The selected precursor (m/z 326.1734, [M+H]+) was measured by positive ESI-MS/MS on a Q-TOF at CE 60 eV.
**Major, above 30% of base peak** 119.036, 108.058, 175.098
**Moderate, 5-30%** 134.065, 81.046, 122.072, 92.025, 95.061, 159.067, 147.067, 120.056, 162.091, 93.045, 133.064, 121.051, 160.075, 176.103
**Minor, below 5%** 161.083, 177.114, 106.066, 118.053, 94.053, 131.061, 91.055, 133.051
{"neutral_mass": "325.1651", "precursor_ion": "C16H20N7O+", "fragments": "175.098 C9H11N4+; 122.072 C6H8N3+; 119.036 C5H3N4+; 108.058 C5H6N3+; 81.046 C4H5N2+", "formula": "C16H19N7O", "rdbe": "11", "groups": "amide, pyrimidine", "smiles": "C(C)(C)(C)c1cc(C(=O)N(C)Cc2ncccn2)nc2ncnn12"}
